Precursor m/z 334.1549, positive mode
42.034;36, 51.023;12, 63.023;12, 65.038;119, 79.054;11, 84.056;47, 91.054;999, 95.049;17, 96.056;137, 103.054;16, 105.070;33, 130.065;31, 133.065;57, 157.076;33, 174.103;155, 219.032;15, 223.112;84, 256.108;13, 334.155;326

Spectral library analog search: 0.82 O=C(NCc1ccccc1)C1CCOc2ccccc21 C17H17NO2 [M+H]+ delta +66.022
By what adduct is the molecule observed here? [M+H]+
Neutral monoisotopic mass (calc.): 333.1477
Which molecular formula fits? C20H19N3O2
Can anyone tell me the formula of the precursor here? C20H20N3O2+
Which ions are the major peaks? 174.103 C10H12N3+, 133.065 C9H9O+, 105.070 C8H9+, 96.056 C4H6N3+, 91.054 C7H7+, 84.056 C3H6N3+, 65.038 C5H5+, 42.034 C2H4N+
Any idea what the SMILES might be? O=C(Nc1cnn(Cc2ccccc2)c1)C1CCOc2ccccc21
Which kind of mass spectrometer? Orbitrap ID-X, MSn scans merged into one pseudo-MS2
Collision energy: merged NCE 15/20/30/40/60
